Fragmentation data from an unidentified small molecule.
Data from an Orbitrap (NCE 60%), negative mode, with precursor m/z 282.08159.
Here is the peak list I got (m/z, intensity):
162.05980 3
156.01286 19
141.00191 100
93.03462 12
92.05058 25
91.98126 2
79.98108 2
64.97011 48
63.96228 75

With [M-H]- as the ion type, we get M = 282.08159 + 1.0073 = 283.0889.
Got 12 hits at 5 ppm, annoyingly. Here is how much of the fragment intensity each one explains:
C10H18FNO5S -0.4 ppm, 100%
C12H15FN3O2P +1.0 ppm, 21%
C11H11F2N5O2 +2.8 ppm, 21%
C9H16F2N3O3P -3.1 ppm, 21%
C13H17NO4S +3.7 ppm, 100%
Rather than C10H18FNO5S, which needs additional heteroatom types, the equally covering C13H17NO4S is selected (+3.7 ppm, RDBE 6).
Explained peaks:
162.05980 C6H12NO2S-, loss of C7H4O2
156.01286 C6H6NO2S-, loss of C7H10O2
141.00191 C6H5O2S-, loss of C7H11NO2
93.03462 C6H5O-, loss of C7H11NO3S
92.05058 C6H6N-, loss of C7H10O4S
64.97011 HO2S-, loss of C13H15NO2
63.96228 O2S-, loss of C13H16NO2
Compound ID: [1-(Phenylsulfonyl)piperidin-3-yl]acetic acid; molecular formula C13H17NO4S; SMILES O=C(O)CC1CCCN(S(=O)(=O)c2ccccc2)C1
